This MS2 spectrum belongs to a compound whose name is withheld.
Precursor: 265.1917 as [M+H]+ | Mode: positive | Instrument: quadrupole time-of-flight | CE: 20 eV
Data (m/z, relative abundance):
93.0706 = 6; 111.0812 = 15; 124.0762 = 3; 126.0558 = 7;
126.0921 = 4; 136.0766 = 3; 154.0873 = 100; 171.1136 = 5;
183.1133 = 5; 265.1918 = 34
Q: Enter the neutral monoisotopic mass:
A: 264.1838
Q: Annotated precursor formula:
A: C15H25N2O2+
Q: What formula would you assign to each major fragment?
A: 154.0873 C8H12NO2+; 126.0558 C6H8NO2+; 111.0812 C7H11O+
Q: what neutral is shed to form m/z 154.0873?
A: C7H13N
Q: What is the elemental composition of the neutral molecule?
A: C15H24N2O2
Q: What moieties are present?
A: urea, pyrrolidine
Q: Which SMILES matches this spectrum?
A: O=C(NC1CC12CCCC2)N1CCC2(CCOC2)C1
